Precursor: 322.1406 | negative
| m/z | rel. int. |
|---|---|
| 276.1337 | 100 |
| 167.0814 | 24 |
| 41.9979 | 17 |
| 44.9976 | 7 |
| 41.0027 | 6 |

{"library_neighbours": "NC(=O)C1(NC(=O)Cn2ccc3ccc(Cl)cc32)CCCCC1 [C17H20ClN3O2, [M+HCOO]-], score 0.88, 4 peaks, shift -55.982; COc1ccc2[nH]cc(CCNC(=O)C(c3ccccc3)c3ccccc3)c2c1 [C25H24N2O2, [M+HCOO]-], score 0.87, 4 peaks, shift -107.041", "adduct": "[M+HCOO]-", "formula": "C14H19N3O3", "groups": "amide", "smiles": "NC(=O)C1(NC(=O)c2cc(C3CC3)no2)CCCCC1", "instrument": "Orbitrap ID-X", "collision_energy": "NCE 15/20/60 merged"}
